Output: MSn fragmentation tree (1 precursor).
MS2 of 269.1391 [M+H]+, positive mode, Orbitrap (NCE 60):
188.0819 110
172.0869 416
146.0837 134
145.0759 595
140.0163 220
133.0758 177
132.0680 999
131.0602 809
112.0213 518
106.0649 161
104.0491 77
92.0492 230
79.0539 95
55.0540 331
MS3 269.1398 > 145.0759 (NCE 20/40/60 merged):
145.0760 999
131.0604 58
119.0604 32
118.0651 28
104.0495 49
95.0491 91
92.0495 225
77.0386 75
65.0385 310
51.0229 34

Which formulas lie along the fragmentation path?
C15H17N4O+ -(C6H8N2O)-> C9H9N2+
{"formula": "C15H16N4O", "smiles": "o1nc(Cn2c(C)nc3ccccc32)nc1C1(C)CC1"}
